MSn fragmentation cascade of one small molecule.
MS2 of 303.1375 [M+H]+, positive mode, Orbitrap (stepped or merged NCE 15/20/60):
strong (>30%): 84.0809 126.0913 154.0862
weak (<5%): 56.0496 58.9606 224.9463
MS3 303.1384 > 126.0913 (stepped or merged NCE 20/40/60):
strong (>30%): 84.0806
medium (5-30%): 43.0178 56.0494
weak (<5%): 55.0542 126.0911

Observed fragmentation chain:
C13H23N2O4S+ -(C6H11NO3S)-> C7H12NO+
{"formula": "C13H22N2O4S", "smiles": "CC(=O)N1CCCCC1C(=O)NCC1(S(C)(=O)=O)CC1"}
